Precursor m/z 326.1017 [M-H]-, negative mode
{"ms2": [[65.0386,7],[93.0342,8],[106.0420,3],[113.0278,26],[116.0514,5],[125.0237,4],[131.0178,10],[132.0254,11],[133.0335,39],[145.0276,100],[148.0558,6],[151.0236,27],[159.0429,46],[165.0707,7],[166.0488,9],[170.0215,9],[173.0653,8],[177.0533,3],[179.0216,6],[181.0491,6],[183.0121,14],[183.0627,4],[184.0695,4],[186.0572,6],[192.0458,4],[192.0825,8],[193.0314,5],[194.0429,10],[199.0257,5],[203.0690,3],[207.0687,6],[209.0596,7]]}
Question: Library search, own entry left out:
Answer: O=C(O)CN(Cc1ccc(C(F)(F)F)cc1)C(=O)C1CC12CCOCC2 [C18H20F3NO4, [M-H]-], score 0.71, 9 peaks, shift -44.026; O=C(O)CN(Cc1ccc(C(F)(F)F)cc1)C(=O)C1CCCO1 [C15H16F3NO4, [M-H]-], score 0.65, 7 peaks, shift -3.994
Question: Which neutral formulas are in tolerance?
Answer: C16H16F3NO3 (+2.3 ppm), C14H13N7O3 (+3.0 ppm), C13H17N3O7 (+7.1 ppm); 54 CHNOPSFCl formulas within 10 ppm
Question: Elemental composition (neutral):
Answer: C16H16F3NO3
Question: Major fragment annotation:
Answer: 199.0257 C9H4F3NO-, 170.0215 C8H3F3N-, 159.0429 C8H6F3-, 151.0236 C8H3F2N-, 145.0276 C7H4F3-, 125.0237 C6H5O3-, 93.0342 C6H5O-, 65.0386 C5H5-
Question: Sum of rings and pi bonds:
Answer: 8
Question: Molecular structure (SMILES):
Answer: O=C(O)CN(Cc1ccc(C(F)(F)F)cc1)C(=O)C1CC=CC1
Question: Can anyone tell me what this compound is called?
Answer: 2-[1-(cyclopent-3-en-1-yl)-N-{[4-(trifluoromethyl)phenyl]methyl}formamido]acetic acid
Question: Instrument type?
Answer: Bruker timsTOF Pro 2
Question: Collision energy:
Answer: 60 eV
Question: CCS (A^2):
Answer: 176.6
